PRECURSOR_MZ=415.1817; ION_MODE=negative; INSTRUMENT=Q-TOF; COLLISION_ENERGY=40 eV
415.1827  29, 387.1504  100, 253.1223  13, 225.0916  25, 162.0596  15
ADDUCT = [M-H]-
FORMULA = C21H28N4O3S
FRAGMENTS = 387.1504 C19H23N4O3S-, 162.0596 C6H12NO2S-
SMILES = Cn1nc(C2CCC2)cc1NC(=O)c1cccc(S(=O)(=O)N2CCCCCC2)c1
